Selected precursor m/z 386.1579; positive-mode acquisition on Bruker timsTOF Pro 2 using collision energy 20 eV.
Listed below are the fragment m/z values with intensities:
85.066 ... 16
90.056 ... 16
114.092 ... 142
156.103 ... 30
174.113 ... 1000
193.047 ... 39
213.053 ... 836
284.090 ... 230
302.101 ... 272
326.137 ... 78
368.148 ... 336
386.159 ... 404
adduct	[M+H]+
neutral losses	H2O (water) to 368.148, C2H4O2 (acetic acid) to 326.137
formula	C19H22F3NO4
smiles	O=C(O)CCN(C(=O)C1CC1c1cccc(C(F)(F)F)c1)C1CCOCC1
